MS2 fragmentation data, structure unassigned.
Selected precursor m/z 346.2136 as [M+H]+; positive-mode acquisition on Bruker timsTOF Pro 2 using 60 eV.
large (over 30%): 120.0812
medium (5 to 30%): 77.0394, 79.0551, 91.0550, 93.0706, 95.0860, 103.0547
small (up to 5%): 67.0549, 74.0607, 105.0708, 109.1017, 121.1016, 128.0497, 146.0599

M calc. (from [M+H]+): 346.2136 - 1.0073 = 345.2063 Da
Formula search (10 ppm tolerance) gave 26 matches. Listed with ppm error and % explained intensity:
C19H27N3O3 +3.1 ppm, 100%
C17H24FN7 -4.1 ppm, 100%
C24H27NO -8.5 ppm, 100%
Coverage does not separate C19H27N3O3 from C17H24FN7; the formula is C19H27N3O3 (+3.1 ppm, RDBE 8).
How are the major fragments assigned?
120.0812 C8H10N+, loss of C11H18N2O3; phenylalanine immonium
103.0547 C8H7+, loss of C11H21N3O3
95.0860 C7H11+, loss of C12H17N3O3
93.0706 C7H9+, loss of C12H19N3O3
91.0550 C7H7+, loss of C12H21N3O3; benzyl/tropylium
79.0551 C6H7+, loss of C13H21N3O3
77.0394 C6H5+, loss of C13H23N3O3; phenyl
Putative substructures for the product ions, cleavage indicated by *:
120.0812 *NC(*)Cc1ccccc1
103.0547 *C(*)Cc1ccccc1
93.0706 *Cc1ccccc1
91.0550 *Cc1ccccc1
Final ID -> C1(NC(=O)C(Cc2ccccc2)NC(N)=O)CCOC2(CCCC2)C1 | C19H27N3O3
